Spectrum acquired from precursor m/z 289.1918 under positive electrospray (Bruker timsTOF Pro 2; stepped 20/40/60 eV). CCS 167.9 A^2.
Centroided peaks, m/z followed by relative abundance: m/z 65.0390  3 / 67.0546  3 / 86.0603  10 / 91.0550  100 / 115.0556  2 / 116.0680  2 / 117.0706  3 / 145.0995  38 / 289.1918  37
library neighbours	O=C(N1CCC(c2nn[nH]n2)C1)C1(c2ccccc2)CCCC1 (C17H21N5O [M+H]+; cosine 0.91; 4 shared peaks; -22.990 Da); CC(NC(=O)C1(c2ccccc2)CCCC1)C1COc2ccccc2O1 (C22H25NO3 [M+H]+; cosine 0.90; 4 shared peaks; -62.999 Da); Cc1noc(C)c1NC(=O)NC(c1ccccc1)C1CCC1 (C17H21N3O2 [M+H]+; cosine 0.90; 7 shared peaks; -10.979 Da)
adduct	[M+H]+
formula	C17H24N2O2
precursor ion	C17H25N2O2+
smiles	CNC(=O)C1CN(CC2(c3ccccc3)CCC2)CCO1
